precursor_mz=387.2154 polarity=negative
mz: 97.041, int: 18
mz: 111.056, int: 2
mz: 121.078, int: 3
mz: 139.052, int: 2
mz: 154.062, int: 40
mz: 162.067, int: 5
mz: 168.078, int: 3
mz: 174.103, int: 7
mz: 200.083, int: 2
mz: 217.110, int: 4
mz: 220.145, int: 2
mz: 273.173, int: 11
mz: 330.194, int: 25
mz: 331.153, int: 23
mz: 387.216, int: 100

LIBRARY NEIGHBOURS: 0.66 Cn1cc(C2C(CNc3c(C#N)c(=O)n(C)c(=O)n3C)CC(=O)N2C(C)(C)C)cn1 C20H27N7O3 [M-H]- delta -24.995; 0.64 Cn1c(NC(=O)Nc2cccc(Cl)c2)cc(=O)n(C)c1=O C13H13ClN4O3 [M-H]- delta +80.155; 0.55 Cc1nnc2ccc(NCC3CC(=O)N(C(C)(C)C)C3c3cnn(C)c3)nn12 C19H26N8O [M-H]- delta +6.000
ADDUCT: [M-H]-
NEUTRAL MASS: 388.2223
FORMULA: C19H28N6O3
FRAGMENTS: 331.153 C15H19N6O3-, 330.194 C17H24N5O2-, 154.062 C6H8N3O2-
NEUTRAL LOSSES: C4H8 (butene) to 331.153
SMILES: O=c1cc(NCC2CC(=O)N(C(C)(C)C)C2c2cnn(C)c2)n(C)c(=O)n1C
INSTRUMENT: Bruker timsTOF Pro 2
COLLISION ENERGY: 40 eV
CCS: 196.5
